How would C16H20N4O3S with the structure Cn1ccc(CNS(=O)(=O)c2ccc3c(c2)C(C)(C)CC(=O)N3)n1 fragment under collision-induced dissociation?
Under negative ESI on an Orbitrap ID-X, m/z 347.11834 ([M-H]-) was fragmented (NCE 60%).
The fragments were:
# ABUNDANT (30-100%)
173.08403,174.09183 [C11H12NO-],176.07113,189.07894
# LESS ABUNDANT (5-30%)
63.96197 [O2S-],64.96979 [HO2S-],158.06064,162.05554,188.09494,190.05046
# LOW ABUNDANCE (0-5%)
132.08134 [C9H10N-],146.06064,174.05547,209.03838 [C9H9N2O2S-],222.02245 [C10H8NO3S-],331.08685 [C15H15N4O3S-]
